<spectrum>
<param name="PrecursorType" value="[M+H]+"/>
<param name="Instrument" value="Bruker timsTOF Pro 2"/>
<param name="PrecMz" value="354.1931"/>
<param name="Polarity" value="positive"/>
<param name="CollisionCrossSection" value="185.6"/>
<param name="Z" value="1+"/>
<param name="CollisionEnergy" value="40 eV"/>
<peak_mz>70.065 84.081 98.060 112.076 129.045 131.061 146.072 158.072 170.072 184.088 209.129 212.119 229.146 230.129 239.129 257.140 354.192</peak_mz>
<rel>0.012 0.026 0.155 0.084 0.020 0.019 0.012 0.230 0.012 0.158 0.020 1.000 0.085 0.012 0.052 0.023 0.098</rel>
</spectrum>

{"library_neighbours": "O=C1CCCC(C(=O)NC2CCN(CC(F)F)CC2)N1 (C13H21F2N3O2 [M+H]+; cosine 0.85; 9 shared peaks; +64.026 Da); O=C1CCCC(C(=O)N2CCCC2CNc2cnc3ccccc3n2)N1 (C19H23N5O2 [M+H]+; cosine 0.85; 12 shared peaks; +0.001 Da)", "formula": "C19H23N5O2", "rdbe": "11", "smiles": "C1CC(=O)NC(C(=O)NC2CCCN(c3cnc4ccccc4n3)C2)C1", "name": "(2R)-6-oxo-N-[(3R)-1-(quinoxalin-2-yl)piperidin-3-yl]piperidine-2-carboxamide"}
